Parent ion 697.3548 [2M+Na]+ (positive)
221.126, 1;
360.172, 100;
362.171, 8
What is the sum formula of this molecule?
C17H27N3O2S
Structural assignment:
Cc1nc(C)c(C(C)N(C)C(=O)CC(C)N2CCCCC2=O)s1
Instrument:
Bruker timsTOF Pro 2
Energy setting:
40 eV
Collision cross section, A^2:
261.0
